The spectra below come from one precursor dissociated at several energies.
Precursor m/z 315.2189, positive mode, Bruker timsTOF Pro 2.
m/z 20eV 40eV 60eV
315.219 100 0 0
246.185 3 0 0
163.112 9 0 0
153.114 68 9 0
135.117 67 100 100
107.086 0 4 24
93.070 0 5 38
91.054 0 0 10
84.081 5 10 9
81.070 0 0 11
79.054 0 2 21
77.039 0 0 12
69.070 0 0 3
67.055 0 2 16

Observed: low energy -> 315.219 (C18H27N4O+) base peak; high energy -> 135.117 (C10H15+) base peak.
Question: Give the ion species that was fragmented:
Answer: [M+H]+
Question: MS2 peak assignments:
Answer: 153.114 C7H13N4+, 135.117 C10H15+, 107.086 C8H11+, 93.070 C7H9+, 84.081 C5H10N+, 81.070 C6H9+, 79.054 C6H7+, 67.055 C5H7+
Question: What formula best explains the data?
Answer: C18H26N4O
Question: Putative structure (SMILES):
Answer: O=C(C1C2CC3CC(C2)CC1C3)N1CCC(n2cncn2)CC1
